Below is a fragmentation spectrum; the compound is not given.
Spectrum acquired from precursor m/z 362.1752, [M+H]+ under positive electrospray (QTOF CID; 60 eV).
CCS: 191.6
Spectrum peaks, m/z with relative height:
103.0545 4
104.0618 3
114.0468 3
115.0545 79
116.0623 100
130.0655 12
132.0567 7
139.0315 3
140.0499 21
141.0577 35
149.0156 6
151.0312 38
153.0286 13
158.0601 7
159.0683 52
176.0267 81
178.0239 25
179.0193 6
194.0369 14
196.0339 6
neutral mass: 361.1669
precursor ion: C18H25ClN5O+
fragments: 176.0267 C10H7ClN+, 116.0623 C9H8+, 115.0545 C9H7+
formula: C18H24ClN5O
rdbe: 9
groups: tertiary amine, urea, benzene ring, pyrazole, aryl chloride
smiles: CN(C)C(CNC(=O)N1CCc2c(Cl)cccc2C1)c1cnn(C)c1
